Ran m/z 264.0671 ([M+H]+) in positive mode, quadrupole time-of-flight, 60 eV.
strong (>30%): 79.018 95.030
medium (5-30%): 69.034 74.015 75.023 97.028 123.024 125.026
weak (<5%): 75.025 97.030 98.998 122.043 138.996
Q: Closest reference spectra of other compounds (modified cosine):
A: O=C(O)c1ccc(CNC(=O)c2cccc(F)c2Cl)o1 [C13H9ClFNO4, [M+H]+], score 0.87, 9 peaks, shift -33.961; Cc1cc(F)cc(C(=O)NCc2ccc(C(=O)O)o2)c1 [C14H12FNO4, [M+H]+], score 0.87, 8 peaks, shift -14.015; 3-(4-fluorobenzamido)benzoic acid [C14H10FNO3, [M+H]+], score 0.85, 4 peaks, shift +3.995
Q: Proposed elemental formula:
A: C13H10FNO4
Q: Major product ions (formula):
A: 123.024 C7H4FO+, 97.028 C5H5O2+, 95.030 C6H4F+, 79.018 C5H3O+, 75.023 C6H3+, 74.015 C6H2+, 69.034 C4H5O+
Q: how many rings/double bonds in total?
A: 9
Q: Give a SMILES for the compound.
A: O=C(NCc1ccc(C(=O)O)o1)c1ccc(F)cc1
